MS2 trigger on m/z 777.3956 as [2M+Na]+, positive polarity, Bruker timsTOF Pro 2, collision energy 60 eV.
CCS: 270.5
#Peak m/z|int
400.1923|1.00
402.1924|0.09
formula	C21H31NO3S
precursor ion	C42H62N2NaO6S2+
fragments	400.1923 C21H31NNaO3S+
